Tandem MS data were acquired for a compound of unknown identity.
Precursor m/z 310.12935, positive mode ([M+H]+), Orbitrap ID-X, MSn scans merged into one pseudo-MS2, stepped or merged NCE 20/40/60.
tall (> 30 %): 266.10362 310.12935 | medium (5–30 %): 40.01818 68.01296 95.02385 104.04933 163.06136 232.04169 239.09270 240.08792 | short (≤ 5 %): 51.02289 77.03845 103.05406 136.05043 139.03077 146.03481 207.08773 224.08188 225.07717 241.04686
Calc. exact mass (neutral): 309.1226
Determine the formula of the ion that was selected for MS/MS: C16H16N5O2+
Exercise: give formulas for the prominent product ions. 266.10362 C14H12N5O+, 240.08792 C12H10N5O+, 225.07717 C12H9N4O+, 77.03845 C6H5+, 51.02289 C4H3+, 40.01818 C2H2N+
What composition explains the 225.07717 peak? C12H9N4O+
Determine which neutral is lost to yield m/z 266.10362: C2H4O
Key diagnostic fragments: 77.03845 = phenyl
Formula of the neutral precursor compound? C16H15N5O2
What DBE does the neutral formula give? 12
Q: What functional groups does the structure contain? benzene ring, morpholine, pyrimidine
Annotated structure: O=c1nc(-c2ccccc2)[nH]c2nc(N3CCOCC3)ncc12
